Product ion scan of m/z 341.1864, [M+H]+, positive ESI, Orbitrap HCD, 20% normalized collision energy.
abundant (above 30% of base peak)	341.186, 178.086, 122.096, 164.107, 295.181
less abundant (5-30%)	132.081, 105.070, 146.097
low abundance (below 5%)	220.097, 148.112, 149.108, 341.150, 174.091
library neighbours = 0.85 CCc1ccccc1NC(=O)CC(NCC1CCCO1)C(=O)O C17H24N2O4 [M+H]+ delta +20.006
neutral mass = 340.1787
candidate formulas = C20H24N2O3 (+1.3 ppm), C18H26F2N2S (+1.9 ppm), C17H28ClF3O (+3.1 ppm), C16H28F3O2P (+3.6 ppm), C15H25ClN6O (+3.8 ppm); 19 CHNOPSFCl formulas within 5 ppm
formula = C20H24N2O3
neutral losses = CH2O2 (formic acid (or H2O + CO)) to 295.181
rdbe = 10
smiles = Cc1ccc(C)c(NC(=O)CC(NCCc2ccccc2)C(=O)O)c1
name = 4-((2,5-dimethylphenyl)amino)-4-oxo-2-(phenethylamino)butanoic acid
